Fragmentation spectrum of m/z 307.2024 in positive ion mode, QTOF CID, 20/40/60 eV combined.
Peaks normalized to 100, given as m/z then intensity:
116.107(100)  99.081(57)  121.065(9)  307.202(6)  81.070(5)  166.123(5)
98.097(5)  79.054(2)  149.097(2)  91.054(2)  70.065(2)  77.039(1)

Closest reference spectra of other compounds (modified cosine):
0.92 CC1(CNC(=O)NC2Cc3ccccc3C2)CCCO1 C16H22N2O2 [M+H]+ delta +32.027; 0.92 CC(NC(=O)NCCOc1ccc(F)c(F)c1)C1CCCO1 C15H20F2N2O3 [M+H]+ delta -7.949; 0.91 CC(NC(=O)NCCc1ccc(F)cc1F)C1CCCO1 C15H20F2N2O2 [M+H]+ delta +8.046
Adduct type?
[M+H]+
Chemical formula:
C17H26N2O3
Q: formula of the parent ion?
C17H27N2O3+
Major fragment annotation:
166.123 C10H16NO+, 121.065 C8H9O+, 116.107 C6H14NO+, 99.081 C6H11O+, 98.097 C6H12N+, 81.070 C6H9+
Characteristic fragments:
121.065 = methoxybenzyl
Hydrogen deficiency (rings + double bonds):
6
Report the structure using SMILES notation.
COc1ccc(CCCNC(=O)NC(C)C2CCCO2)cc1
